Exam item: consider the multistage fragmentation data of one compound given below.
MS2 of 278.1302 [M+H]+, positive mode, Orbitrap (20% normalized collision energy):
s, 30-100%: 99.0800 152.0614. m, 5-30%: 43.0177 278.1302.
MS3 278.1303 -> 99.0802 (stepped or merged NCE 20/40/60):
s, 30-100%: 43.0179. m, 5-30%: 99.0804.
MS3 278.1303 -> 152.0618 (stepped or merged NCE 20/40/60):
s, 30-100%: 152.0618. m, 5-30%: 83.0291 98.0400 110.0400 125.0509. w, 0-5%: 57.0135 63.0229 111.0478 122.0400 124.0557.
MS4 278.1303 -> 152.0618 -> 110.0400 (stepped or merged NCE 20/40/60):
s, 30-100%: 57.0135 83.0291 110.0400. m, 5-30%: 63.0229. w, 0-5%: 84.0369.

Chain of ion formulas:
C14H17FN3O2+ -(C8H6FN3O)-> C6H11O+
C14H17FN3O2+ -(C7H10O2)-> C7H7FN3+ -(CH2N2)-> C6H5FN+
Based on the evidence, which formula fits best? C14H16FN3O2
Suggested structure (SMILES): CC1CC(C)C(C(=O)Nc2n[nH]c3cc(F)ccc23)O1
